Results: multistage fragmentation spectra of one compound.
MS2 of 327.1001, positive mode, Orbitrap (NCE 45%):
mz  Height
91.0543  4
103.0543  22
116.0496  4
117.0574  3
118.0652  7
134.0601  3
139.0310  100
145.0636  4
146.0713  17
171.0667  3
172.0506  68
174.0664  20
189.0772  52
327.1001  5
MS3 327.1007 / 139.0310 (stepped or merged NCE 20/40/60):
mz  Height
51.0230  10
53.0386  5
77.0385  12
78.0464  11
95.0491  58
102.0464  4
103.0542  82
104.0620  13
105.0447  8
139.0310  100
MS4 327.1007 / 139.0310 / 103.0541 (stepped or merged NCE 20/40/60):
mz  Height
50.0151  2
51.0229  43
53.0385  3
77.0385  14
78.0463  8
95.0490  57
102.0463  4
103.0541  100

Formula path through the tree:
C17H16ClN4O+, minus C9H8N4O gives C8H8Cl+, minus ClH gives C8H7+
Ion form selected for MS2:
[M+H]+
Formula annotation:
C17H15ClN4O
In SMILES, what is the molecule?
c1n[nH]c(-c2cccnc2)c1C(=O)NC(C)c1ccc(Cl)cc1
